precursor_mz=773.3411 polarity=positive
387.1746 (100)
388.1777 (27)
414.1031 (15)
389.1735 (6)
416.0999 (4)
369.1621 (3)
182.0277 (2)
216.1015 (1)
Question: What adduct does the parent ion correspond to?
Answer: [2M+H]+
Question: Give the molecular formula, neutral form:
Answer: C21H26N2O3S
Question: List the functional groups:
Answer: amide; methoxy; benzene ring; piperidine; thiazole
Question: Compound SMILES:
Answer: COc1ccccc1CC1CCN(C(=O)c2cnc(C3CCCO3)s2)CC1
Question: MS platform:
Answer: Bruker timsTOF Pro 2
Question: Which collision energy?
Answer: 20/40/60 eV combined
Question: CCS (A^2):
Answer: 278.8
